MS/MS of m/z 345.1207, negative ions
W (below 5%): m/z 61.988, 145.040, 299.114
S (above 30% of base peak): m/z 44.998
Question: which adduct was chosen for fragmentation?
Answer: [M+HCOO]-
Question: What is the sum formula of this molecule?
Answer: C15H16N4O3
Question: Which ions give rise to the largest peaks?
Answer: 299.114 C15H15N4O3-
Question: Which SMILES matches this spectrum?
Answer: CCNC(=O)C1CN(C(=O)c2nnc(-c3ccccc3)o2)C1
Question: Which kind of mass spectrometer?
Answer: Orbitrap ID-X
Question: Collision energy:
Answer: NCE 15
